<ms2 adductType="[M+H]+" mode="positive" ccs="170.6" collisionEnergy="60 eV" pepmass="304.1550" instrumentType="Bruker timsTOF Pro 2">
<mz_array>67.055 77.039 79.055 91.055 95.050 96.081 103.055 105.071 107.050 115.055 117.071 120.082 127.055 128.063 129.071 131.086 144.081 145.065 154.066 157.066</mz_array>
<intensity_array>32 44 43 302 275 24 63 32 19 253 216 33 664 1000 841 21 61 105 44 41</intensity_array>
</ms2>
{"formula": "C17H21NO4", "groups": "carboxylic acid; amide; alcohol; benzene ring; pyrrolidine", "smiles": "O=C(O)C1CN(C(=O)C2(O)CCCC2)CC1c1ccccc1", "name": "rac-(3R,4S)-1-(1-hydroxycyclopentanecarbonyl)-4-phenylpyrrolidine-3-carboxylic acid"}
